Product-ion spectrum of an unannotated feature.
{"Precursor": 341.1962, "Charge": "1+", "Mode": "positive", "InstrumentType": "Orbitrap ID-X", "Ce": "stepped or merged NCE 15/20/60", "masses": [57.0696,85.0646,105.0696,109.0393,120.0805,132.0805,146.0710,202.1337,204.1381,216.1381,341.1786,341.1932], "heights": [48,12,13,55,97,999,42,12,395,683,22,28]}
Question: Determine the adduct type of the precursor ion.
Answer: [M+H]+
Question: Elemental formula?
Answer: C19H24N4O2
Question: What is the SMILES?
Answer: CC(C)CC(=O)N1CCc2cc(CNC(=O)c3ccnn3C)ccc21
Question: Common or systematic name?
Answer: 1-METHYL-N-{[1-(3-METHYLBUTANOYL)-2,3-DIHYDRO-1H-INDOL-5-YL]METHYL}-1H-PYRAZOLE-5-CARBOXAMIDE
